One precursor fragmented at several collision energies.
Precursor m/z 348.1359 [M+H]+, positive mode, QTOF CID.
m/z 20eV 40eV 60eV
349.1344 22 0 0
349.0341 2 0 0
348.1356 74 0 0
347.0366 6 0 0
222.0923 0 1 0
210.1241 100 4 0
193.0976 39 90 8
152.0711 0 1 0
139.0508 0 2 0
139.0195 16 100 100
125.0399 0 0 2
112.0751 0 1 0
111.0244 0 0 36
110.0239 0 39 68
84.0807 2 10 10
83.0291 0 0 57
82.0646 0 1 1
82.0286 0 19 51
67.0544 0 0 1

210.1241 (C10H16N3O2+) rules the low-energy spectrum, and 139.0195 (C7H4FO2+) rules the high-energy one.
1. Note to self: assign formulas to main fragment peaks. 210.1241 C10H16N3O2+, 193.0976 C10H13N2O2+, 139.0195 C7H4FO2+, 111.0244 C6H4FO+, 110.0239 C5H4NO2+, 84.0807 C5H10N+, 83.0291 C5H4F+, 82.0286 C4H4NO+
2. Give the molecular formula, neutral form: C17H18FN3O4
3. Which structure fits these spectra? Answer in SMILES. Cc1cc(C(=O)N2CCCC(NC(=O)c3cccc(F)c3O)C2)on1
4. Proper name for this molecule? 3-fluoro-2-hydroxy-N-[(3R)-1-(3-methyl-1,2-oxazole-5-carbonyl)piperidin-3-yl]benzamide
